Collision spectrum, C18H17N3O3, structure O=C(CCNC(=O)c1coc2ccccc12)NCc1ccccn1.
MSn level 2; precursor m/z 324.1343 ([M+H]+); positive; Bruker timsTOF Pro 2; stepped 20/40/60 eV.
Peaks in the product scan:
145.0289;100 109.0764;43 92.0498;25 324.1343;20 216.0658;19 89.0388;12 163.0872;10 306.1233;6 174.0555;5 117.0337;3 145.0767;3
Ion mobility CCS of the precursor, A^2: 173.2
